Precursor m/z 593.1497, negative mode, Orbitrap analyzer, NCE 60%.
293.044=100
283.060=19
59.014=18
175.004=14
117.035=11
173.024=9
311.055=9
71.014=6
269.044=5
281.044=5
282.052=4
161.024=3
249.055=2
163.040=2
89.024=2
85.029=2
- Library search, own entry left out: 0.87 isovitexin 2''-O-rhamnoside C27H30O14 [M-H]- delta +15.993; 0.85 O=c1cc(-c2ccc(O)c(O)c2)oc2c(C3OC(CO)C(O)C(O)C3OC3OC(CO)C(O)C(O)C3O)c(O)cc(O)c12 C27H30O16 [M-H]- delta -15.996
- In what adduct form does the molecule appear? [M-H]-
- Exact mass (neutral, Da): 594.1585
- Candidate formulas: C23H32ClFN4O9S (+1.2 ppm), C26H32Cl2N6O4S (-2.2 ppm), C27H30O15 (-2.5 ppm), C14H35Cl2F2N10O5PS (-4.3 ppm); 455 CHNOPSFCl formulas within 5 ppm
- Proposed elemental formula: C27H30O15
- Compound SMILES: O=c1cc(-c2ccc(O)cc2)oc2c(C3OC(CO)C(O)C(O)C3OC3OC(CO)C(O)C(O)C3O)c(O)cc(O)c12
